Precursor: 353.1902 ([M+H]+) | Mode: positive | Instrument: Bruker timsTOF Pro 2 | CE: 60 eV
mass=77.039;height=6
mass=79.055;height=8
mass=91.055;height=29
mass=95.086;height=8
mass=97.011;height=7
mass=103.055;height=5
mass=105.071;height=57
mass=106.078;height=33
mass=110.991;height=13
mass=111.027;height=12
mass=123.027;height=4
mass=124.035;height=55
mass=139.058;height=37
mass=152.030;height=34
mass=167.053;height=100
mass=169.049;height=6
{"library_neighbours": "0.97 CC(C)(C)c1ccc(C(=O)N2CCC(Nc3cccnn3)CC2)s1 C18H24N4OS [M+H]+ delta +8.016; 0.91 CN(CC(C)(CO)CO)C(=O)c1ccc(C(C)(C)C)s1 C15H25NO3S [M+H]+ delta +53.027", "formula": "C18H28N2O3S", "fragments": "167.053 C9H11OS+; 152.030 C8H8OS+; 139.058 C8H11S+; 124.035 C7H8S+; 110.991 C5H3OS+", "rdbe": "6", "smiles": "COCCC(=O)N1CCC(NC(=O)c2ccc(C(C)(C)C)s2)CC1"}
